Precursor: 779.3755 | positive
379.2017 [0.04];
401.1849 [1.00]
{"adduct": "[2M+Na]+", "formula": "C23H26N2O3", "instrument": "Bruker timsTOF Pro 2", "collision_energy": "60 eV", "ccs": "280.7"}
